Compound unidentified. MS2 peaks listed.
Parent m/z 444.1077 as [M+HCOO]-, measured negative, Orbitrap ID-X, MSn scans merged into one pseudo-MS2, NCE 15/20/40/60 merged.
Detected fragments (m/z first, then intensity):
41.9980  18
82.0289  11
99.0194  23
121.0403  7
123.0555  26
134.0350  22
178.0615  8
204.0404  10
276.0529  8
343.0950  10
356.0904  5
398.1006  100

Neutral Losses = CH2O2 (formic acid from the adduct) to 398.1006
Diagnostic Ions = 41.9980 = cyanate
Formula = C19H18ClN5O3
Groups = amide; benzene ring; indole; aryl chloride
Smiles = Cc1nn(CC(=O)NCCc2c[nH]c3ccc(Cl)cc23)c(=O)c2noc(C)c12
Name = N-[2-(5-CHLORO-1H-INDOL-3-YL)ETHYL]-2-{3,4-DIMETHYL-7-OXO-6H,7H-[1,2]OXAZOLO[3,4-D]PYRIDAZIN-6-YL}ACETAMIDE
